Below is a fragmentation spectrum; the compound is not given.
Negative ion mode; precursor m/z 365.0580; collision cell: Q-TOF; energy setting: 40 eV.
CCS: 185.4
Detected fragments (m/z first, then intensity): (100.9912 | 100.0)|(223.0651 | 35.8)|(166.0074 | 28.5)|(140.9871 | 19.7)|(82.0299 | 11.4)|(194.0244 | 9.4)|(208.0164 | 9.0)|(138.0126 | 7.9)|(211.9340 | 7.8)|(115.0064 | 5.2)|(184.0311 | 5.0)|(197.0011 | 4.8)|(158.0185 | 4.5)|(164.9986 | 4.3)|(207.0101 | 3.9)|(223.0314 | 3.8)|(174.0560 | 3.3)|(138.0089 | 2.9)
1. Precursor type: [M-H]-
2. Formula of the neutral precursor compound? C16H16Cl2N4O2
3. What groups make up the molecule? amide, lactam, benzene ring, piperazine, pyrazole, aryl chloride
4. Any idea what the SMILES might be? C1(=O)CN(C(=O)Cn2cc(Cl)cn2)CCN1Cc1ccc(Cl)cc1
